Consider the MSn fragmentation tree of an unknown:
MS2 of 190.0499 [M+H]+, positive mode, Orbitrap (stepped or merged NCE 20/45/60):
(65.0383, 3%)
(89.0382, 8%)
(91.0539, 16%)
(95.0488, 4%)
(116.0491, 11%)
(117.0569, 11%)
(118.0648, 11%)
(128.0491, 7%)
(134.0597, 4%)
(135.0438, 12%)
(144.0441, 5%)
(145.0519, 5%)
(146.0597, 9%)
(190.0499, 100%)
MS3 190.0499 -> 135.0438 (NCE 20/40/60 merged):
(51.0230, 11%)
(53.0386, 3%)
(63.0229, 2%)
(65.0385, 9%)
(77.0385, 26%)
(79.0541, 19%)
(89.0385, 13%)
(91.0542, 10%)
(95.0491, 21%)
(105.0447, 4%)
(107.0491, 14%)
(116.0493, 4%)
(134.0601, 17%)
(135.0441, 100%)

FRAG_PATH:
C10H8NO3+ -(C2HNO)-> C8H7O2+
1. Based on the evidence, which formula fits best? C10H7NO3
2. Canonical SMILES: c1(C(=O)O)cccc(-c2cnco2)c1
3. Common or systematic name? 3-(1,3-oxazol-5-yl)benzoic Acid
